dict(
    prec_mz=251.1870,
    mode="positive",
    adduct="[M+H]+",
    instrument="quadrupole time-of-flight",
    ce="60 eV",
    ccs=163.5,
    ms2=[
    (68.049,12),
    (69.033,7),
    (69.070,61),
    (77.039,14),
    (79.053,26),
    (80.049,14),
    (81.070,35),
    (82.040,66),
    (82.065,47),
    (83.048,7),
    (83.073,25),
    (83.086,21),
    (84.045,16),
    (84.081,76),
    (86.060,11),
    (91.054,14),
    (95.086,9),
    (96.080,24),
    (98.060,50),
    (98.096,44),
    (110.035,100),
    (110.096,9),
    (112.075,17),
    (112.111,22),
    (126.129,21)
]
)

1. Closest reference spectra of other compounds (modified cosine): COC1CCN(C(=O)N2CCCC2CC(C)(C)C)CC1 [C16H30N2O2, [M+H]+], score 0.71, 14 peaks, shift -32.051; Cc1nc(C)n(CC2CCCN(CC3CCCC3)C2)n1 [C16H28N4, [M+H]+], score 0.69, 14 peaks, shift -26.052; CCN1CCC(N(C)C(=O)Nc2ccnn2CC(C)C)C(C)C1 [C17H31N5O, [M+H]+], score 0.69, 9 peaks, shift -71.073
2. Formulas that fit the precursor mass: C13H22N4O (+1.4 ppm), C10H23FN4O2 (-3.1 ppm), C11H27N2O2P (-5.2 ppm), C12H27ClN2O (-5.9 ppm), C12H26O5 (+6.8 ppm)
3. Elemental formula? C13H22N4O
4. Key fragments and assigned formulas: 110.035 C4H4N3O+, 98.060 C5H8NO+, 84.081 C5H10N+, 82.040 C3H4N3+, 69.070 C5H9+
5. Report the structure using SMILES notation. CC(C)C1CCCN(C(=O)Nc2cn[nH]c2)CC1
